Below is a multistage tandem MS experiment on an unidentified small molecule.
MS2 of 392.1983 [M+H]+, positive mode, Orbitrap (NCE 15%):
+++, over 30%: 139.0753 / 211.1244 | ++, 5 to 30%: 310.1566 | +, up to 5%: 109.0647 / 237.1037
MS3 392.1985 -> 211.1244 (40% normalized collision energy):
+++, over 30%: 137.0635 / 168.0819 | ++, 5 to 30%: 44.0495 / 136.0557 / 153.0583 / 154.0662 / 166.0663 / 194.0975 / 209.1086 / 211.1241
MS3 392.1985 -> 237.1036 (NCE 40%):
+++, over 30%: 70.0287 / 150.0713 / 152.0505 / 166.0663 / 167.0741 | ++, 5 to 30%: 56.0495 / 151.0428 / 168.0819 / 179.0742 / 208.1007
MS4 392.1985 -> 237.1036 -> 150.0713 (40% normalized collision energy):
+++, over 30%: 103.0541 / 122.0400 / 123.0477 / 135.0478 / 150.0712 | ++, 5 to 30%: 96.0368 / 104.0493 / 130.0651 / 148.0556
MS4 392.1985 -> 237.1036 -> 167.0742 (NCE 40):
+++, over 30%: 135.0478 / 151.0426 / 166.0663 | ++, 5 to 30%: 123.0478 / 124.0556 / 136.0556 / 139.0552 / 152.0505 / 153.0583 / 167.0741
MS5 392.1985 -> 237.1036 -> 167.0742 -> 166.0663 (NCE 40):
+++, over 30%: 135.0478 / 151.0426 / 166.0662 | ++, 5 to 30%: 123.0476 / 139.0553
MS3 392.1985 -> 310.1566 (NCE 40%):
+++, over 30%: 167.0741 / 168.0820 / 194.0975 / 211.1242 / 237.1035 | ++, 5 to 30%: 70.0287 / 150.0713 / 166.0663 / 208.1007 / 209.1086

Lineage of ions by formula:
C20H27FN3O4+ -(C9H11NO3)-> C11H16FN2O+
C20H27FN3O4+ -(C8H13NO2)-> C12H14FN2O2+ -(C3H5NO2)-> C9H9FN+
C20H27FN3O4+ -(C8H13NO2)-> C12H14FN2O2+ -(C3H4NO)-> C9H10FNO+ -(H)-> C9H9FNO+
C20H27FN3O4+ -(C5H6O)-> C15H21FN3O3+
{"formula": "C20H26FN3O4", "smiles": "COCC(NC(=O)N1CCN(c2ccc(F)c(OC)c2)CC1)c1ccc(C)o1"}
